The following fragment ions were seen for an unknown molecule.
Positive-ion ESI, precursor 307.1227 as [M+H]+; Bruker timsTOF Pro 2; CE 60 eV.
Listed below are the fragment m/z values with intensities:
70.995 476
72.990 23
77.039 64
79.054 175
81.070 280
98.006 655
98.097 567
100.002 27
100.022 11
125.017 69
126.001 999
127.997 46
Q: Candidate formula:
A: C14H18N4O2S
Q: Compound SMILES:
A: n1c(C2(NC(C)=O)CCCCC2)noc1-c1scnc1C
